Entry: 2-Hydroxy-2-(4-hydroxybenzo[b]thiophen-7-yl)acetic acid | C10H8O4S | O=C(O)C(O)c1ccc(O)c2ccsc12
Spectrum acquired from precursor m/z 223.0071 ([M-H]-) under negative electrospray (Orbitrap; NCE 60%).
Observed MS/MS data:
strong (>30%): 149.0054 177.0002
medium (5-30%): 68.9975 109.0109 121.0107 133.0107
weak (<5%): 41.0027 56.9798 82.9953 120.0029
